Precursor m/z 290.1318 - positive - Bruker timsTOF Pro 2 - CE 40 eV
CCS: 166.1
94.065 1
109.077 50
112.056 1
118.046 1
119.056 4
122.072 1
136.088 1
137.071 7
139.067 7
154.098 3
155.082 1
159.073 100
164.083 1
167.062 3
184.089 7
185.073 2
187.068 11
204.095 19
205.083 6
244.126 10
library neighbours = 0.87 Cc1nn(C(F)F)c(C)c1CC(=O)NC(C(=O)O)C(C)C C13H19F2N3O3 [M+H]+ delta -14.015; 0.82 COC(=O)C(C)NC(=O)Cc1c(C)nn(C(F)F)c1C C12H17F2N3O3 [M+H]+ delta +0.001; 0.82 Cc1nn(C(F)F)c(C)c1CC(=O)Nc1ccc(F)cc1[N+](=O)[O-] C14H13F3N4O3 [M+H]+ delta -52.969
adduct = [M+H]+
candidate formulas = C12H17F2N3O3 (+2.5 ppm), C15H16FN3O2 (+6.5 ppm), C12H20ClF4N (+8.6 ppm), C7H20FN5O4S (+8.7 ppm); 26 CHNOPSFCl formulas within 10 ppm
formula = C12H17F2N3O3
fragments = 244.126 C11H16F2N3O+; 204.095 C8H12F2N3O+; 187.068 C8H9F2N2O+; 159.073 C7H9F2N2+; 109.077 C6H9N2+
neutral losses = CH2O2 (formic acid (or H2O + CO)) to 244.126
smiles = Cc1nn(C(F)F)c(C)c1CC(=O)NC(C)(C)C(=O)O
